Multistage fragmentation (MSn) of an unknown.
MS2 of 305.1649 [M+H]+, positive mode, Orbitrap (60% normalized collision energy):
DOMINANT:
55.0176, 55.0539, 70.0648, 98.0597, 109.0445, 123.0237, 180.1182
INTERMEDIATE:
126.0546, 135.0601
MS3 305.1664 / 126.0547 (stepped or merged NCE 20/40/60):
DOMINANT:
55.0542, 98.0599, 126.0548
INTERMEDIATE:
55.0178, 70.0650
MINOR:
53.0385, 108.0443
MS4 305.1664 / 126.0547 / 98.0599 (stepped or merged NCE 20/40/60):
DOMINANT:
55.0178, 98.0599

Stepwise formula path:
C17H22FN2O2+, minus C11H14FN gives C6H8NO2+, minus CO gives C5H8NO+
formula	C17H21FN2O2
smiles	O=C1CC(C(=O)N2CCC(Cc3ccc(F)cc3)C2)CCN1
name	4-{3-[(4-fluorophenyl)methyl]pyrrolidine-1-carbonyl}piperidin-2-one
